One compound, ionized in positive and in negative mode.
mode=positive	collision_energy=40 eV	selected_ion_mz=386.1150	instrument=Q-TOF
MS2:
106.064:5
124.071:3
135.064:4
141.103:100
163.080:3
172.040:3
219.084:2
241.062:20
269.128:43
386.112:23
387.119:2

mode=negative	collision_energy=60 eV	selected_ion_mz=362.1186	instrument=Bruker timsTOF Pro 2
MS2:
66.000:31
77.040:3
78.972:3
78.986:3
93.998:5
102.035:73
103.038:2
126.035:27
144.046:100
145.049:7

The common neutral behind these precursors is 363.1258 from 386.1150 as [M+Na]+, 363.1259 from 362.1186 as [M-H]-.
{"formula": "C17H21N3O4S", "fragments": "from the [M-H]- precursor, 144.046 C9H6NO-, 126.035 C9H4N-, 93.998 CH4NO2S-, 77.040 C6H5-, 66.000 C3NO-", "smiles": "O=C(c1cc(-c2ccccc2)on1)N1CCCCC1CNS(C)(=O)=O", "name": "N-{[1-(5-phenyl-1,2-oxazole-3-carbonyl)piperidin-2-yl]methyl}methanesulfonamide"}
